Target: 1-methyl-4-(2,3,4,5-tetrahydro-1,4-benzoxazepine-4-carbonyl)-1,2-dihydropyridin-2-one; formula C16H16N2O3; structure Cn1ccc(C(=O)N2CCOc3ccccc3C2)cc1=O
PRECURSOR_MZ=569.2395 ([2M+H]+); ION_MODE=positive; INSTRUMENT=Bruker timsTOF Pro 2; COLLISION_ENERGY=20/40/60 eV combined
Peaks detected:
strong (>30%): 285.1240 [C16H17N2O3+]
medium (5-30%): 179.0808 [C9H11N2O2+]
weak (<5%): 136.0375 [C7H6NO2+] 191.0801 [C10H11N2O2+]
